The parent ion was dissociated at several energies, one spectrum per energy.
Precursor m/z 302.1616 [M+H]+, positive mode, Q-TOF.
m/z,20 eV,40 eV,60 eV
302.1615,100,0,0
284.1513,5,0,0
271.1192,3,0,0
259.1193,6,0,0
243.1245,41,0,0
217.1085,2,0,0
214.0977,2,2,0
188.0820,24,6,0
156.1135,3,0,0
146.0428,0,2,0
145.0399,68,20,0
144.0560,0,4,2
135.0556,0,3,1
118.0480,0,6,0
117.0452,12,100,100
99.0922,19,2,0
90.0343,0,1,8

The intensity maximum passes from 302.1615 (C15H20N5O2+) at low energy to 117.0452 (C7H5N2+) at high energy.
formula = C15H19N5O2
smiles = CNC(=O)CN1CCN(C(=O)c2ccc3cc[nH]c3n2)CC1
name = N-methyl-2-(4-{1H-pyrrolo[2,3-b]pyridine-6-carbonyl}piperazin-1-yl)acetamide
